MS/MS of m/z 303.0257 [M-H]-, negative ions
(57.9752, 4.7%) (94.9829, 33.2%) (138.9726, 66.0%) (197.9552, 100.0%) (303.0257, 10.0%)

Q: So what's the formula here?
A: C14H12N2O2S2
Q: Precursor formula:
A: C14H11N2O2S2-
Q: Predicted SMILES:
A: Cc1ccc(CSc2nc3[nH]c(O)cc(=O)c3s2)cc1
Q: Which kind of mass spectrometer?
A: Orbitrap ID-X
Q: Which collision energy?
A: merged NCE 20/30/60
